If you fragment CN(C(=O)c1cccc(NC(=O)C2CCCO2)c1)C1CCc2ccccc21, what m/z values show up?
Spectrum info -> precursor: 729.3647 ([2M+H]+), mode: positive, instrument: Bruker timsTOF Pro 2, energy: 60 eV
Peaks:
picco 71.0498 int. 101
picco 117.0708 int. 372
picco 151.0877 int. 1000
picco 218.0823 int. 242
picco 249.1241 int. 549
Collision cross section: 275.4
